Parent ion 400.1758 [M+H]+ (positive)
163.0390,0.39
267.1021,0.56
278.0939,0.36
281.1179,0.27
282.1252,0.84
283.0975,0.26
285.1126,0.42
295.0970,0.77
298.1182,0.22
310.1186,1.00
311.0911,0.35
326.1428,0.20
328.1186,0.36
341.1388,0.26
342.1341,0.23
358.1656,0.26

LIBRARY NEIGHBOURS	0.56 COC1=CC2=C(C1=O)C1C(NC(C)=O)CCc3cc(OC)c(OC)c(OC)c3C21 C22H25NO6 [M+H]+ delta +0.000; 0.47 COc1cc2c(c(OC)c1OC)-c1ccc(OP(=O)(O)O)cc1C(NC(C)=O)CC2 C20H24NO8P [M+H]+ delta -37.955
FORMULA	C22H25NO6
FRAGMENTS	310.1186 C19H18O4+; 295.0970 C18H15O4+; 285.1126 C17H17O4+; 282.1252 C18H18O3+; 267.1021 C17H15O3+
CLASS	Hydrocarbon derivatives > Tropones
NP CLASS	Alkaloids / Tyrosine alkaloids / Phenethylisoquinoline alkaloids
GROUPS	amide; methoxy; benzene ring
SMILES	COc1cc2c(c(OC)c1OC)-c1ccc(OC)c(=O)cc1C(NC(C)=O)CC2
NAME	colchicine
INSTRUMENT	Orbitrap ID-X
COLLISION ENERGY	45% (normalized)
